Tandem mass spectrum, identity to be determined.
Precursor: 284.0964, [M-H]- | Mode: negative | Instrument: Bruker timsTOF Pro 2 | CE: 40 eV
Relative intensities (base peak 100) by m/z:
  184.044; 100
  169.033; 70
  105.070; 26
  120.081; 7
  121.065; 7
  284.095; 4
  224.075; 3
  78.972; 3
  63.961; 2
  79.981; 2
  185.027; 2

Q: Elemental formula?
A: C13H19NO4S
Q: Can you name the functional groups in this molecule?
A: alcohol, sulfonamide, benzene ring
Q: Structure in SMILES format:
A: c1cc(C)cc(C)c1S(=O)(=O)NC1(CO)CCOC1
